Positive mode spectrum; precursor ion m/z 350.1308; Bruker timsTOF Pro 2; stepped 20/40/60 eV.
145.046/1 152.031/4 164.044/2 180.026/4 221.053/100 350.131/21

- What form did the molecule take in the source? [M+H]+
- Which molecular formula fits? C17H17F2N3O3
- Tentative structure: Cn1cc(C(=O)N2CCC(C(=O)O)CC2)c(-c2ccc(F)cc2F)n1
